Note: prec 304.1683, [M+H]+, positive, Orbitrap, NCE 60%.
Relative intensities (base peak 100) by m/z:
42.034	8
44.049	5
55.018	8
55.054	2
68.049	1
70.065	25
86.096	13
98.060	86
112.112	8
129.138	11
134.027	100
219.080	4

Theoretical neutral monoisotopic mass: 303.1617
Which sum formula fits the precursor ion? C13H26N3O3S+
Which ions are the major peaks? 134.027 C4H8NO2S+, 129.138 C7H17N2+, 98.060 C5H8NO+, 86.096 C5H12N+, 70.065 C4H8N+
Which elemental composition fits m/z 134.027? C4H8NO2S+
Neutral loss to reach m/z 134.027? C9H18N2O
State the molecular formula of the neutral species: C13H25N3O3S
Unsaturation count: 3
What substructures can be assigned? amide; tertiary amine; sulfonamide; piperazine
Output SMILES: CN1CCN(C(=O)CCN2CCCS2(=O)=O)C(C)(C)C1
